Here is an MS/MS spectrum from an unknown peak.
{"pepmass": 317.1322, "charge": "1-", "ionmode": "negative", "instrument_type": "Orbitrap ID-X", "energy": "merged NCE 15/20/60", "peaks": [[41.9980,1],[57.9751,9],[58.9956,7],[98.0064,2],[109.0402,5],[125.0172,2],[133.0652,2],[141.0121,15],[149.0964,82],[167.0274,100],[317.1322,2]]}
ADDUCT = [M-H]-
FORMULA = C17H22N2O2S
SMILES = Cc1ccc(C(C)C)c(OCCSc2nc(=O)cc(C)[nH]2)c1
